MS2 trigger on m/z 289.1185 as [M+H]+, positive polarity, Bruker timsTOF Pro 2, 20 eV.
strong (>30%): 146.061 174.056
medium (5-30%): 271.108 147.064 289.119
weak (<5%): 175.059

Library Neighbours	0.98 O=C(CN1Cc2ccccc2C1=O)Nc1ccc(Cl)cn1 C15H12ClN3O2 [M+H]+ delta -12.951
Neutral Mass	288.1110
Formula	C15H16N2O4
Precursor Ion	C15H17N2O4+
Smiles	O=C(CN1Cc2ccccc2C1=O)NC1CC(C(=O)O)C1
